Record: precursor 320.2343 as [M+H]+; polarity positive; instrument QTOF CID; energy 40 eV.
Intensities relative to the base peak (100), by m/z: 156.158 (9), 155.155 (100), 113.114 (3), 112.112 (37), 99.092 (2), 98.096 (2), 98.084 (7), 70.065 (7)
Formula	C18H29N3O2
Smiles	CCOc1ccc(NC(=O)C(C(C)C)N2CCN(C)CC2)cc1
